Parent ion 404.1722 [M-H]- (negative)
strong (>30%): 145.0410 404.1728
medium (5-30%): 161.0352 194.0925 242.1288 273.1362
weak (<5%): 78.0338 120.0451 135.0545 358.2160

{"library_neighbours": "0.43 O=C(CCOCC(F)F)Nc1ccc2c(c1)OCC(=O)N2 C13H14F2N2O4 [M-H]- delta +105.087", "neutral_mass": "405.1801", "formula": "C22H23N5O3", "fragments": "273.1362 C14H17N4O2-, 194.0925 C9H12N3O2-, 145.0410 C8H5N2O-", "smiles": "O=C(NCC(=O)N1CCCCCC1c1noc(-c2ccccc2)n1)c1cccnc1", "name": "N-{2-oxo-2-[2-(5-phenyl-1,2,4-oxadiazol-3-yl)azepan-1-yl]ethyl}pyridine-3-carboxamide", "instrument": "Bruker timsTOF Pro 2", "collision_energy": "stepped 20/40/60 eV", "ccs": "202.6"}
